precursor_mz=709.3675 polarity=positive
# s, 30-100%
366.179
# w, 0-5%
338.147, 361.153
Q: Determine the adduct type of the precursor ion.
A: [2M+Na]+
Q: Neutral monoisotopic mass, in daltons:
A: 343.1896
Q: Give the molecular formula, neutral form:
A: C19H25N3O3
Q: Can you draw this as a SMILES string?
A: COc1cc(C2(C(=O)NCc3cn(C)nc3OC)CCC2)ccc1C
Q: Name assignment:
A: N-[(3-methoxy-1-methyl-1H-pyrazol-4-yl)methyl]-1-(3-methoxy-4-methylphenyl)cyclobutane-1-carboxamide
Q: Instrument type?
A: Bruker timsTOF Pro 2
Q: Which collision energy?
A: stepped 20/40/60 eV
Q: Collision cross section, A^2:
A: 269.7
